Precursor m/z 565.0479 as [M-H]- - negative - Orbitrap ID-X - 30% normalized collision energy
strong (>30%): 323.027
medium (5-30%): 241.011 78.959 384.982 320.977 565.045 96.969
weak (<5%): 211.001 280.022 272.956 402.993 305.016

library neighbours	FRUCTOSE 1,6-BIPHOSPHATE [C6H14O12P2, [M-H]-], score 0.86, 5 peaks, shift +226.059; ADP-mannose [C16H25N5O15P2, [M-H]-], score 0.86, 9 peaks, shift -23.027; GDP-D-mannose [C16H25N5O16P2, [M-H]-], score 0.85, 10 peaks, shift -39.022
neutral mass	566.0550
formula	C15H24N2O17P2
fragments	211.001 C5H8O7P-, 96.969 H2O4P-, 78.959 O3P-
diagnostic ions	96.969 = dihydrogen phosphate, 78.959 = metaphosphate
class	Nucleosides, nucleotides, and analogues > Pyrimidine nucleotides > Pyrimidine nucleotide sugars
np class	Carbohydrates; Aminosugars and aminoglycosides; Aminosugars
name	UDP-D-glucose
smiles	O=c1ccn(C2OC(COP(=O)(O)OP(=O)(O)OC3OC(CO)C(O)C(O)C3O)C(O)C2O)c(=O)[nH]1
